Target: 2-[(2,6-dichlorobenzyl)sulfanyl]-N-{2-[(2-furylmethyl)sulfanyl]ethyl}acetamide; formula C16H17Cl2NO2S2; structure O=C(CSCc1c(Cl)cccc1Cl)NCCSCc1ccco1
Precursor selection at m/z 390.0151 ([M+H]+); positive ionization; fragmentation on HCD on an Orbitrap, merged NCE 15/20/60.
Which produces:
strong (>30%): 81.0334
medium (5-30%): 307.9736 276.0015 53.0384 158.9765
weak (<5%): 77.0054 390.0152
